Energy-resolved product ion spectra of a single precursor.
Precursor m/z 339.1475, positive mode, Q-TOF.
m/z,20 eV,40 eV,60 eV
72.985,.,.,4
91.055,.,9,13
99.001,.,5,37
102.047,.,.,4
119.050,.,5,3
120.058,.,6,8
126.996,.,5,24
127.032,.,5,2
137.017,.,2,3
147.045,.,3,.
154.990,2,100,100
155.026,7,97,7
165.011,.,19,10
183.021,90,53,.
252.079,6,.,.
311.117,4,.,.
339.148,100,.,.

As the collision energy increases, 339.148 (C17H24ClN2O3+) gives way to 154.990 (C7H4ClO2+) as the dominant ion.
{"adduct": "[M+H]+", "formula": "C17H23ClN2O3", "smiles": "CCOc1cc(Cl)ccc1C(=O)N1CCC(N2CCOCC2)C1"}
